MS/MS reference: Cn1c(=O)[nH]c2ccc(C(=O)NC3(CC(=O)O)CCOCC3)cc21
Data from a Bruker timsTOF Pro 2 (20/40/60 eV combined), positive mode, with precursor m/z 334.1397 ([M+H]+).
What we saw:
strong (>30%): 147.056 [C8H7N2O+] 175.051 [C9H7N2O2+]
medium (5-30%): 92.050 [C6H6N+] 119.061 [C7H7N2+] 149.071 [C8H9N2O+]
weak (<5%): 192.077 [C9H10N3O2+] 193.062
Ion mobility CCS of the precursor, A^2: 178.8
